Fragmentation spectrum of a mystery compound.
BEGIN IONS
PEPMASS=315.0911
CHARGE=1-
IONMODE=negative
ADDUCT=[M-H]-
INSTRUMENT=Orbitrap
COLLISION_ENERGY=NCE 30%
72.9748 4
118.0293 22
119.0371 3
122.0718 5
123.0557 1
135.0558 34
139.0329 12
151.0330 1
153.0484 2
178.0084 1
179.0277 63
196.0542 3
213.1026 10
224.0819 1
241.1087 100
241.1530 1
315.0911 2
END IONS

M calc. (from [M-H]-): 315.0911 + 1.0073 = 316.0984 Da
28 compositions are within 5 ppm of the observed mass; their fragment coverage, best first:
C15H16N4O2S -3.2 ppm, 100%
C7H18ClFN8OS -4.1 ppm, 78%
C10H16F4N4OS +0.9 ppm, 63%
C14H18ClFN2O3 -2.0 ppm, 53%
C10H17ClN8S -0.5 ppm, 51%
Note: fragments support C15H16N4O2S best. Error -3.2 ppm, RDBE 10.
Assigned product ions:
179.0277 C8H7N2OS-, loss of C7H8N2O
139.0329 C6H7N2S-, loss of C9H8N2O2
135.0558 C7H7N2O-, loss of C8H8N2OS
118.0293 C7H4NO-, loss of C8H11N3OS
72.9748 C2HOS-, loss of C13H14N4O
Structural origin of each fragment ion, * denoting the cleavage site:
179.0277 *C(=O)CSc1nc(C)cc(C)n1
139.0329 *Sc1nc(C)cc(C)n1
135.0558 *NN=Cc1cccc(O)c1
118.0293 *N=Cc1cccc(O)c1
Everything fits Cc1cc(C)nc(SCC(=O)NN=Cc2cccc(O)c2)n1, a C15H16N4O2S molecule.
